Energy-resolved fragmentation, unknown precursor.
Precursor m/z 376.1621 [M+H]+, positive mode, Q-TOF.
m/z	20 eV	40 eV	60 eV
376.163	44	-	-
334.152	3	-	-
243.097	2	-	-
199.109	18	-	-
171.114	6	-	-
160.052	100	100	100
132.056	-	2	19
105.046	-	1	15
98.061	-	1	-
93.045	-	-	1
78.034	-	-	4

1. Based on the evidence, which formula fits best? C17H21N5O5
2. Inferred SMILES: CC(=O)N(CC(=O)O)CC1CN(C(=O)c2cnn3ccc(C)nc23)CCO1
